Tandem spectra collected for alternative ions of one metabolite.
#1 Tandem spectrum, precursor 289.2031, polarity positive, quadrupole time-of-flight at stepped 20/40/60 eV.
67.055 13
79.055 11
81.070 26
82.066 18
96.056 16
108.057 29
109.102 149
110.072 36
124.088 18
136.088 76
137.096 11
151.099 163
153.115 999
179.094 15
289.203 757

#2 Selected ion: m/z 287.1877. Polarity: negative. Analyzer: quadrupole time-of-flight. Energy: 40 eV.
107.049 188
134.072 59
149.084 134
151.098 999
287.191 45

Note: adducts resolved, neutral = 288.1958 from 289.2031 as [M+H]+; 288.1950 from 287.1877 as [M-H]-.
Q: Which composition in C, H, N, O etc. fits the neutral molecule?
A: C16H24N4O
Q: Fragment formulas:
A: from the [M+H]+ precursor, 153.115 C7H13N4+; 151.099 C7H11N4+; 136.088 C7H10N3+; 110.072 C5H8N3+; 109.102 C8H13+
Q: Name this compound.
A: 1-[(1R,7S)-bicyclo[5.1.0]octane-4-carbonyl]-4-(4H-1,2,4-triazol-3-yl)piperidine
Q: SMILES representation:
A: O=C(C1CCC2CC2CC1)N1CCC(c2nnc[nH]2)CC1
